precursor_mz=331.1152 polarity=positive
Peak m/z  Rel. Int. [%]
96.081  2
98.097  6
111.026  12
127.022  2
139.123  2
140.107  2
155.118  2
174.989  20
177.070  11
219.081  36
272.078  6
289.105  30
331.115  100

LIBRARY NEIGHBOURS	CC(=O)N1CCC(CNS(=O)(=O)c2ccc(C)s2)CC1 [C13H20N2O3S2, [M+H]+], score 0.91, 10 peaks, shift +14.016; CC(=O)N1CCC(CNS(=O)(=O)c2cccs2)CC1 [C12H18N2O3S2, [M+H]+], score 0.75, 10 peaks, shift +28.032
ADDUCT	[M+H]+
NEUTRAL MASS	330.1072
FORMULA	C14H22N2O3S2
RDBE	5
SMILES	C1CN(C(C)=O)CCC1CNS(=O)(=O)c1cc(C)c(C)s1
INSTRUMENT	Bruker timsTOF Pro 2
COLLISION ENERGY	20 eV
CCS	175.3
